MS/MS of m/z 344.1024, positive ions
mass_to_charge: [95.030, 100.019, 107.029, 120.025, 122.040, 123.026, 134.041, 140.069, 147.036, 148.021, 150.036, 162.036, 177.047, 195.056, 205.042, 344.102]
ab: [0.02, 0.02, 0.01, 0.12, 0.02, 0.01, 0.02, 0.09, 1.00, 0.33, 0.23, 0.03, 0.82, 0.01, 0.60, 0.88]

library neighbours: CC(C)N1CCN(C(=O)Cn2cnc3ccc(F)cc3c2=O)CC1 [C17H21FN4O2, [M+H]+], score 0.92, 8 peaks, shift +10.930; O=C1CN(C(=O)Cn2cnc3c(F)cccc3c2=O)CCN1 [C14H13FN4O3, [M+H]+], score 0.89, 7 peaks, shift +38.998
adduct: [M+H]+
formula: C15H13F4N3O2
smiles: C(=O)(Cc1nc2cc(F)ccc2c(=O)[nH]1)N(CC(F)(F)F)C1CC1
instrument: Bruker timsTOF Pro 2
collision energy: stepped 20/40/60 eV
ccs: 172.2
